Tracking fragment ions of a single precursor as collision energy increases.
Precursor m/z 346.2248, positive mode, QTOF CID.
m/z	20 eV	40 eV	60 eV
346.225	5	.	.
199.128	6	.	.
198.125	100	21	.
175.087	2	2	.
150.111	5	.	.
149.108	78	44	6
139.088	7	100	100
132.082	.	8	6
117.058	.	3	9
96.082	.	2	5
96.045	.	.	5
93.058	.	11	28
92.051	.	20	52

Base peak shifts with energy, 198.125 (C9H16N3O2+) first, then 139.088 (C7H11N2O+) at the top of the ramp.
State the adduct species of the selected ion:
[M+H]+
What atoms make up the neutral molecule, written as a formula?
C18H27N5O2
Canonical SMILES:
CNC(=O)CN1CCC(NC(=O)N(Cc2ccccn2)C2CC2)CC1
